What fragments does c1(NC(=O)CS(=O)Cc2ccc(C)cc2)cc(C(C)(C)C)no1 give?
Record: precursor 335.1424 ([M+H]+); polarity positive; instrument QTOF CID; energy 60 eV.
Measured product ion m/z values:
77.0397 16 C6H5+
79.0557 18 C6H7+
103.0552 16 C8H7+
105.0707 100 C8H9+
125.0718 3 C6H9N2O+
140.0952 13 C7H12N2O+
